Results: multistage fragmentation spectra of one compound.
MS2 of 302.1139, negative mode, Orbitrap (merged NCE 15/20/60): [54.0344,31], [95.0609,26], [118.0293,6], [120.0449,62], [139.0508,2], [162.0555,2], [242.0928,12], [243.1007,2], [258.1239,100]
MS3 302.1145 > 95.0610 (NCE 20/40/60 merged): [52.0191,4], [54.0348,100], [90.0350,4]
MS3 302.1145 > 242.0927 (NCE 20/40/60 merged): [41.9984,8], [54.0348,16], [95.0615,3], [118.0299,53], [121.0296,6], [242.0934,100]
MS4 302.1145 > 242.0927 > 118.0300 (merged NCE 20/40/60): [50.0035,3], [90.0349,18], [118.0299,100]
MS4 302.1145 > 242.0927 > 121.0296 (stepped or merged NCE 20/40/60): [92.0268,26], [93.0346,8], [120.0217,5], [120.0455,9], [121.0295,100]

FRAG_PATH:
C15H16N3O4- -(C10H9NO4)-> C5H7N2-
C15H16N3O4- -(C2H4O2)-> C13H12N3O2- -(C6H8N2O)-> C7H4NO-
C15H16N3O4- -(C2H4O2)-> C13H12N3O2- -(C6H7N3)-> C7H5O2-
Fragmented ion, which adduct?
[M-H]-
Give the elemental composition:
C15H17N3O4
Propose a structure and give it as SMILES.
O(C)c1ccc(C(NC(=O)c2cc(C)nn2C)C(=O)O)cc1
